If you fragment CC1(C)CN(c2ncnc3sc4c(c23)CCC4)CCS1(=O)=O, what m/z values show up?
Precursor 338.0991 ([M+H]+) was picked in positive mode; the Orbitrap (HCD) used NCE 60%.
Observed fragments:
MAJOR, > 30 % | 191.0633 204.0587 [C10H10N3S+] 230.0744 [C12H12N3S+]
MODERATE, 5–30 % | 190.0428 [C9H8N3S+] 218.0745 [C11H12N3S+] 219.0948 245.0979 274.1371 [C15H20N3S+]
